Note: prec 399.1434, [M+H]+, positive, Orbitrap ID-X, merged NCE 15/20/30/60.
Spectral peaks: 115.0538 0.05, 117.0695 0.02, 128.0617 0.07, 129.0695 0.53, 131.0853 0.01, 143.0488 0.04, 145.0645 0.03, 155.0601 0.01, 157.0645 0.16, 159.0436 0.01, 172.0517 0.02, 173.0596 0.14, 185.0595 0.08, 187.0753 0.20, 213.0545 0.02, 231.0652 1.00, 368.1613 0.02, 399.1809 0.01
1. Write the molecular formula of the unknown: C22H22O7
2. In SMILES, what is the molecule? COc1cc(C2c3cc4c(cc3CC3COC(=O)C32)OCO4)cc(OC)c1OC
3. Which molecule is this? Deoxypodophyllotoxin
